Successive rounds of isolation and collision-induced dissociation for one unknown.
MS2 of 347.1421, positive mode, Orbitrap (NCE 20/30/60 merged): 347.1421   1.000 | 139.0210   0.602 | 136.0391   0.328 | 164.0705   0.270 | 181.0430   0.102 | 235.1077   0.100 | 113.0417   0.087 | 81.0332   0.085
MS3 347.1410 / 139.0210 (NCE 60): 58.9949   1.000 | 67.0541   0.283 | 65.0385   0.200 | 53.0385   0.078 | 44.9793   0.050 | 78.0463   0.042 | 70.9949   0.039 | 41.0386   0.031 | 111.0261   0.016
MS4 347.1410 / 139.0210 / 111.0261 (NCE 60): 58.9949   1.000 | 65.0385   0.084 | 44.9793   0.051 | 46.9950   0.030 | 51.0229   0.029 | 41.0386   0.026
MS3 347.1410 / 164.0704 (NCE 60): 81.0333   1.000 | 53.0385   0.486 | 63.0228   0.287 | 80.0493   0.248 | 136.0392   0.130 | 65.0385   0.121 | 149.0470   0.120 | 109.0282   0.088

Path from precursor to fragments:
C18H23N2O3S+, minus C11H16N2O2 gives C7H7OS+, minus CO gives C6H7S+
C18H23N2O3S+, minus C9H13NOS gives C9H10NO2+
Question: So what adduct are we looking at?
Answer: [M+H]+
Question: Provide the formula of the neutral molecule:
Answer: C18H22N2O3S
Question: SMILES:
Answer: c1(C)scc(C(=O)NN=Cc2ccc(OCC)cc2OCC)c1C
